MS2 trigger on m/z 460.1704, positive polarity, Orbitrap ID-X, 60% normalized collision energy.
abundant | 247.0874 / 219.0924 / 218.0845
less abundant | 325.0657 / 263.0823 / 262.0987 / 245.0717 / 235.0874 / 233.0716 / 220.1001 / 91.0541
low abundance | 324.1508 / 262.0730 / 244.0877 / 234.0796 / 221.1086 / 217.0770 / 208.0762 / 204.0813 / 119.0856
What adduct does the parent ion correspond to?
[M+H]+
Neutral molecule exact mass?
459.1617
Which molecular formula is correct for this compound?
C26H25N3O3S
Precursor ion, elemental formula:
C26H26N3O3S+
Notes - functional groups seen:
amide; sulfonamide; benzene ring; pyridine
Proposed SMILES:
CCC(NC(=O)c1c(NS(C)(=O)=O)c(-c2ccccc2)nc2ccccc12)c1ccccc1
Q: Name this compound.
Pavinetant
